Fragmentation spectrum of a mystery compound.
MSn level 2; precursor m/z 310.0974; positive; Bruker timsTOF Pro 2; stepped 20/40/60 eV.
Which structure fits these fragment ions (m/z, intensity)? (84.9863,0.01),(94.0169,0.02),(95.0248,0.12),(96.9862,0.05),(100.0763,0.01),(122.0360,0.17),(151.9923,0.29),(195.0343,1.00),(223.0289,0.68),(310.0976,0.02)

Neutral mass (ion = [M+H]+): 310.0974 - 1.0073 = 309.0901 Da.
Q: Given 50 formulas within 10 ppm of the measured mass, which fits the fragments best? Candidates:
C7H18F2N3O6P 0.0 ppm, 100%
C12H15N5O3S +1.8 ppm, 100%
C11H17ClFN3O4 +3.1 ppm, 100%
C10H20N3O4PS -3.5 ppm, 100%
C10H17FN3O5P +3.7 ppm, 100%
Tied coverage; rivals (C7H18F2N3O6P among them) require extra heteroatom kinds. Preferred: C12H15N5O3S, +1.8 ppm, RDBE 8.
Peak-by-peak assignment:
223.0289 C8H7N4O2S+, loss of morpholine (C4H9NO)
195.0343 C7H7N4OS+, loss of C5H9NO2
151.9923 C5H2N3OS+, loss of C7H14N2O2
96.9862 C3HN2S+, loss of C9H15N3O3
For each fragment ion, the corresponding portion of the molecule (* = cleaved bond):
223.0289 *C(=O)CN(C)c1nnc(-c2ccon2)s1
195.0343 *CN(C)c1nnc(-c2ccon2)s1
151.9923 *c1nnc(-c2ccon2)s1
Output: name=2-{methyl[5-(1,2-oxazol-3-yl)-1,3,4-thiadiazol-2-yl]amino}-1-(morpholin-4-yl)ethan-1-one; formula=C12H15N5O3S; smiles=CN(CC(=O)N1CCOCC1)c1nnc(-c2ccon2)s1
